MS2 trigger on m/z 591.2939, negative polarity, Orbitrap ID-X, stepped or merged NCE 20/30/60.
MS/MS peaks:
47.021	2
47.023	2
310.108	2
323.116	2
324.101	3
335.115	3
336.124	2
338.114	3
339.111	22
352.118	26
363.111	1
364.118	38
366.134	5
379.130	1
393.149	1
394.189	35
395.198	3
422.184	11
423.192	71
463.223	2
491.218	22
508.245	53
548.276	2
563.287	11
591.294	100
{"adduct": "[M-H]-", "neutral_mass": "592.3023", "formula": "C32H36N10O2", "groups": "amide; tertiary amine; aniline nitrogen; benzene ring; piperazine; imidazole", "smiles": "CN1CCN(c2ccc3nc(-c4ccc5nc(-c6cccc(OCCCC(=O)NCCCN=[N+]=[N-])c6)[nH]c5c4)[nH]c3c2)CC1", "name": "Targapremir-210"}
